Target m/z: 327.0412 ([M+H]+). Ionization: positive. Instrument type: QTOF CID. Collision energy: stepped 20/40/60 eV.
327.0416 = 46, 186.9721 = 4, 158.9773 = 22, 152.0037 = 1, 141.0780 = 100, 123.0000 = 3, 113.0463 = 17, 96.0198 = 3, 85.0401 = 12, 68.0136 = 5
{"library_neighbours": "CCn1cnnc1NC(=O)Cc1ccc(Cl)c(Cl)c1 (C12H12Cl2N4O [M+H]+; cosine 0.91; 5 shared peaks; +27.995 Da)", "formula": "C13H12Cl2N4O2", "precursor_ion": "C13H13Cl2N4O2+", "fragments": "186.9721 C8H5Cl2O+; 158.9773 C7H5Cl2+; 141.0780 C5H9N4O+; 113.0463 C3H5N4O+; 96.0198 C3H2N3O+; 68.0136 C3H2NO+", "smiles": "CCn1nncc1C(=O)NC1COc2c1ccc(Cl)c2Cl", "name": "N-(6,7-dichloro-2,3-dihydro-1-benzofuran-3-yl)-1-ethyl-1H-1,2,3-triazole-5-carboxamide"}
